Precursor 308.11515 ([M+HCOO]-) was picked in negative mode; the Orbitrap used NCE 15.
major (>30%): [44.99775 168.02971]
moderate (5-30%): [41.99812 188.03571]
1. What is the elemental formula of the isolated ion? C12H19FNO7-
2. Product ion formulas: 168.02971 C7H6NO4-, 44.99775 CHO2-, 41.99812 CNO-
3. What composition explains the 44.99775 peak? CHO2-
4. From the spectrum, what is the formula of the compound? C11H18FNO5
5. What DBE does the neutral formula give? 3
6. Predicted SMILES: COC(=O)CC(NC(=O)OC(C)(C)C)C(=O)CF
7. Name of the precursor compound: Boc-D-FMK
